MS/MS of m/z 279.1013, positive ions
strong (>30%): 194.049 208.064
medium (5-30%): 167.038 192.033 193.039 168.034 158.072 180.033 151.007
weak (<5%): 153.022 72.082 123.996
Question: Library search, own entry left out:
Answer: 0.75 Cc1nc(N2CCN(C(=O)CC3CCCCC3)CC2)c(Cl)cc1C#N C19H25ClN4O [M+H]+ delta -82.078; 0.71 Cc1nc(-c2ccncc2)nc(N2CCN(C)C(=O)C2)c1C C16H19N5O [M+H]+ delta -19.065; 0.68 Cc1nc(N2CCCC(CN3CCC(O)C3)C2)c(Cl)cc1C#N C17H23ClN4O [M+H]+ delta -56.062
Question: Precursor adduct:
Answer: [M+H]+
Question: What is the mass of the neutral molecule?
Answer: 278.0934
Question: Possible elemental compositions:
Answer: C13H15ClN4O (+2.1 ppm), C12H15N4O2P (+2.7 ppm), C12H16F2O5 (-9.2 ppm); 34 CHNOPSFCl formulas within 10 ppm
Question: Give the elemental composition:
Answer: C13H15ClN4O
Question: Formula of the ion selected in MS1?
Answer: C13H16ClN4O+
Question: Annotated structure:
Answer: CCN1CCN(c2nc(C)c(C#N)cc2Cl)CC1=O
Question: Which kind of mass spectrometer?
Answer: Bruker timsTOF Pro 2
Question: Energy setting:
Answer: 40 eV
Question: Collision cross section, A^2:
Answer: 161.1
